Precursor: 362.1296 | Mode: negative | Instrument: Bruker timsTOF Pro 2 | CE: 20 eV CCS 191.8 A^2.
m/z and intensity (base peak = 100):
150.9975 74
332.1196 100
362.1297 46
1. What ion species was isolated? [M-H]-
2. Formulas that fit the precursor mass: C16H21N5O3S (+1.0 ppm), C13H25ClF3N3OS (+2.7 ppm), C11H19ClFN9O2 (+9.5 ppm); 83 CHNOPSFCl formulas within 10 ppm
3. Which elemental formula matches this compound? C16H21N5O3S
4. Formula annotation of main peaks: 332.1196 C15H18N5O2S-, 150.9975 C6H3N2OS-
5. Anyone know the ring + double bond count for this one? 9
6. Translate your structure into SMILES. Cn1cc(C2CN(C(=O)Nc3nc4c(s3)COCC4)CC2CO)cn1
